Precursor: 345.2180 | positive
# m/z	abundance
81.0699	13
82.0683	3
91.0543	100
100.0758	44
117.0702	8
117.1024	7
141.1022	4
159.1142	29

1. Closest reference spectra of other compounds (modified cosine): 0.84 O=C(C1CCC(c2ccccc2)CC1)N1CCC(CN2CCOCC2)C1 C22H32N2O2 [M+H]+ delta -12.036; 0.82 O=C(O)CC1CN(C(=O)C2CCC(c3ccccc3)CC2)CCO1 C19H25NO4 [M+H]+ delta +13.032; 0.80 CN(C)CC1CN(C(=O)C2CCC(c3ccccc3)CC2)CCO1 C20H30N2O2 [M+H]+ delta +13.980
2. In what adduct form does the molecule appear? [M+H]+
3. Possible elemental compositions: C17H29FN2O4 (-1.2 ppm), C20H28N2O3 (+2.1 ppm), C14H29N6O2P (+5.1 ppm); 27 CHNOPSFCl formulas within 10 ppm
4. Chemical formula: C20H28N2O3
5. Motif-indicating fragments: 100.0758 = methylene-morpholinium, 91.0543 = benzyl/tropylium
6. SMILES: CC(=O)NCC1CN(C(=O)C2CCC(c3ccccc3)CC2)CCO1
7. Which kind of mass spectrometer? Bruker timsTOF Pro 2
8. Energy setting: 40 eV
9. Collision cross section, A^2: 190.2
